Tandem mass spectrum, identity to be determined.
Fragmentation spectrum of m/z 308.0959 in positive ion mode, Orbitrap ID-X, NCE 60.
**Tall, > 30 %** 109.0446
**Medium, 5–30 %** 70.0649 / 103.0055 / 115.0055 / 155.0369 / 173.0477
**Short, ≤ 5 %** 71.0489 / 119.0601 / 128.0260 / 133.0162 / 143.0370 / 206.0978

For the [M+H]+ case the neutral comes to 308.0959 - 1.0073 = 307.0886 Da.
Elemental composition C15H15ClFN3O (-0.5 ppm, RDBE 9), picked from 21 formulas within 5 ppm.
Assign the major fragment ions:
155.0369 C7H8ClN2+, loss of C8H8FNO
115.0055 C4H4ClN2+, loss of C11H12FNO
109.0446 C7H6F+, loss of C8H10ClN3O; fluorobenzyl
103.0055 C3H4ClN2+, loss of C12H12FNO
70.0649 C4H8N+, loss of C11H8ClFN2O
Candidate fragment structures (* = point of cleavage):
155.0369 *CC(C*)Cn1cc(Cl)cn1
115.0055 *Cn1cc(Cl)cn1
109.0446 *Cc1ccc(F)cc1
103.0055 *n1cc(Cl)cn1
Correct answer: O=C(Cc1ccc(F)cc1)N1CC(Cn2cc(Cl)cn2)C1 with formula C15H15ClFN3O
